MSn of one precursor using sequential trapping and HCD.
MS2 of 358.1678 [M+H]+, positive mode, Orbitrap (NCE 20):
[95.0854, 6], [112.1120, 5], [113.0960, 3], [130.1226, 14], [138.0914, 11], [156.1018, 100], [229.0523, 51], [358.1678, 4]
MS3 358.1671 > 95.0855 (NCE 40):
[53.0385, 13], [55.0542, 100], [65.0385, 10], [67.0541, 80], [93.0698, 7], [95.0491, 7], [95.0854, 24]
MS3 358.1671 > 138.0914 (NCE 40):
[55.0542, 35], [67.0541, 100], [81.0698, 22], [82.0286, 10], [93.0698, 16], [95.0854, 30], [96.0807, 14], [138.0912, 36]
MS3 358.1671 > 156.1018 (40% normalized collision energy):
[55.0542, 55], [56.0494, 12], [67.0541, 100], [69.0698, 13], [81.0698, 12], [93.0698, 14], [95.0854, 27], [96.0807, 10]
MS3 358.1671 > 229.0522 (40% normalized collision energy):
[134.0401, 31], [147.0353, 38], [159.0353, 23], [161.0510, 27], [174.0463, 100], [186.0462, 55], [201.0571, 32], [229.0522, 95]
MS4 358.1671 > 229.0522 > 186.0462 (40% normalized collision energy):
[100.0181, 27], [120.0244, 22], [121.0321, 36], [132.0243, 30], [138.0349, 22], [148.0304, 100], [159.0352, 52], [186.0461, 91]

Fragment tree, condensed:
C18H21FN5O2+ -(C11H10FN5O2)-> C7H11+
C18H21FN5O2+ -(C10H9FN4O)-> C8H12NO+
C18H21FN5O2+ -(C10H7FN4)-> C8H14NO2+
C18H21FN5O2+ -(C7H15NO)-> C11H6FN4O+ -(CHNO)-> C10H5FN3+
Formula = C18H20FN5O2
Smiles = N#Cc1c(F)cccc1-n1ccc(NC(=O)N2CCC(CCO)CC2)n1
